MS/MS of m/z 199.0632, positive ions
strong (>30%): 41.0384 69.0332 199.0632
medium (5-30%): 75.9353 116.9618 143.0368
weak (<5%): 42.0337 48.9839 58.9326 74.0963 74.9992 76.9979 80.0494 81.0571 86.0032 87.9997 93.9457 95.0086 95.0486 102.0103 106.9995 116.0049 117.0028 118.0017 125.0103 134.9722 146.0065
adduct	[M+H-H2O]+
neutral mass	216.0666
formula	C9H13ClN2O2
fragments	143.0368 C6H8ClN2+; 69.0332 C4H5O+; 41.0384 C3H5+
smiles	Cc1nn(CC(C)C(=O)O)c(C)c1Cl
name	3-(4-chloro-3,5-dimethyl-1H-pyrazol-1-yl)-2-methylpropanoic acid
instrument	Orbitrap ID-X, MSn scans merged into one pseudo-MS2
collision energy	merged NCE 20/30/40/60
